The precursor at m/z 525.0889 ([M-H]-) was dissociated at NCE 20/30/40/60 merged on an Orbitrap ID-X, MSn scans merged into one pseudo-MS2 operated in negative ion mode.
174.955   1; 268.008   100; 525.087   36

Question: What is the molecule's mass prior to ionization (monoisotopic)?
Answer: 526.0968
Question: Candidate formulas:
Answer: C24H17ClF2N6O4 (-1.2 ppm), C14H17F3N10O7S (+1.4 ppm), C29H23N2O2PS2 (+4.4 ppm); 340 CHNOPSFCl formulas within 5 ppm
Question: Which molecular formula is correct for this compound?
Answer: C24H17ClF2N6O4
Question: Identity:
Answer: Mycro3
Question: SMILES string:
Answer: CCOC(=O)c1cnn(-c2ccccc2)c1NC(=O)c1cc2nc(-c3ccco3)cc(C(F)(F)Cl)n2n1
